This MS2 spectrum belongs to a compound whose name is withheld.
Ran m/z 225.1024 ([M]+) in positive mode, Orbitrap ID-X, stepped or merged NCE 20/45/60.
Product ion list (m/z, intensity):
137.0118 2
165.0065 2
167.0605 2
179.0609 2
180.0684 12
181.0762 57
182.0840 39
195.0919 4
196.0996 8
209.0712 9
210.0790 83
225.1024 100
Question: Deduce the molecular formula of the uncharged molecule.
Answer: C14H13N2O+
Question: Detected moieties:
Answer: methoxy, benzene ring
Question: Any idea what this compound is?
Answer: 1-methoxy-5-methylphenazin-5-ium
Question: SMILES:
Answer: COc1cccc2c1nc1ccccc1[n+]2C
